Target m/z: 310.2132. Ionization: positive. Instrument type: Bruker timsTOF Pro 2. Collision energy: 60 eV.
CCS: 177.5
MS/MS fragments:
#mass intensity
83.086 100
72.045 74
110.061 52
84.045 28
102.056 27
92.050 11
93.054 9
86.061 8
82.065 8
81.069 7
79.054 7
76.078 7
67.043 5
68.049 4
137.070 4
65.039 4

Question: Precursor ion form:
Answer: [M+H]+
Question: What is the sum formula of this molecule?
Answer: C16H27N3O3
Question: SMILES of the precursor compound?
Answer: CCc1noc(C)c1NC(=O)N(CC(C)O)C1CCCCC1
